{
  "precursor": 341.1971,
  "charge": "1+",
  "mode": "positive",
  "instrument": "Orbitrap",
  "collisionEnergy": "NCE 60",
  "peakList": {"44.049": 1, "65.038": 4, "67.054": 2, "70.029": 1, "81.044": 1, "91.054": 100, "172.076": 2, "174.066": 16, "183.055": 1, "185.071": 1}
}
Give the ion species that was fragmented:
[M+H]+
Q: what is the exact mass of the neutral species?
340.1899
Write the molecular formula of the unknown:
C19H24N4O2
Any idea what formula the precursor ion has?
C19H25N4O2+
Diagnostic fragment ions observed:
91.054 = benzyl/tropylium
Hydrogen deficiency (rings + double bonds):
10
Functional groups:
urea; benzene ring; pyrazole
Assigned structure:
O=C(NCc1cnn(Cc2ccccc2)c1)N1CCOCC2(CC2)C1
